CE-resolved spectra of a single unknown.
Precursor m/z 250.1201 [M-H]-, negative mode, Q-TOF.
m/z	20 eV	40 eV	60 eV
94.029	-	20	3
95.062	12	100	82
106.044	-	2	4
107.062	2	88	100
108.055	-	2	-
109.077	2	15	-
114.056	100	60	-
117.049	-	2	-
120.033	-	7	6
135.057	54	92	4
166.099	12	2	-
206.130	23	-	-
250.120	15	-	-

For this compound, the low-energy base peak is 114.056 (C5H8NO2-) and the high-energy base peak is 107.062 (C6H7N2-).
formula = C12H17N3O3
smiles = Cc1cc(C)n(CC(=O)N(CC(=O)O)C2CC2)n1
